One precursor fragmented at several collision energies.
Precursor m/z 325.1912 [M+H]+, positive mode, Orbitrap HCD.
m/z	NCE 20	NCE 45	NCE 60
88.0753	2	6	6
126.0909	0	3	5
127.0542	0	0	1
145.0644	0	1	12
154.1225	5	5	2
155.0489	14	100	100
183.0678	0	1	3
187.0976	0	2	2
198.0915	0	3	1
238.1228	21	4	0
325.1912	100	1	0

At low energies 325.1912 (C20H25N2O2+) dominates the spectrum; 155.0489 (C11H7O+) does so at high energies.
1. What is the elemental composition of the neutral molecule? C20H24N2O2
2. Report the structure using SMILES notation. C(NC(=O)c1cccc2ccccc12)C1(N2CCOCC2)CCC1
